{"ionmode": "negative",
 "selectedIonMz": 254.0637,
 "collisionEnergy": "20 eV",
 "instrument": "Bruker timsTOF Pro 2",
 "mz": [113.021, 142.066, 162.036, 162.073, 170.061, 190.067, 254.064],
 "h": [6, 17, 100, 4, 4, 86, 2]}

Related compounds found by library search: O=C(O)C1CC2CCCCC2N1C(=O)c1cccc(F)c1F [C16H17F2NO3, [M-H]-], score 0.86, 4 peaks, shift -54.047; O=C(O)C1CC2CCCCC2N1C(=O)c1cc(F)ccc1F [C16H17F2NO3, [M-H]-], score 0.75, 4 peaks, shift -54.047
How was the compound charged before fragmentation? [M-H]-
Formulas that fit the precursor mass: C7H17N3O3S2 (-0.6 ppm), C12H11F2NO3 (+1.1 ppm), C6H12F2N5O2P (+5.1 ppm), C15H10FNO2 (+5.6 ppm), C10H11ClFN5 (+8.9 ppm); 18 CHNOPSFCl formulas within 10 ppm
Provide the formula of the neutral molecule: C12H11F2NO3
Q: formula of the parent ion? C12H10F2NO3-
Which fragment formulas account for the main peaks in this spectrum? 190.067 C11H9FNO-; 170.061 C11H8NO-; 162.036 C9H5FNO-; 113.021 C6H3F2-
Substructures: carboxylic acid; amide; benzene ring; pyrrolidine; aryl fluoride
What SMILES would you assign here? O=C(O)C1CCCN1C(=O)c1cccc(F)c1F
Record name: (2R)-1-(2,3-difluorobenzoyl)pyrrolidine-2-carboxylic acid
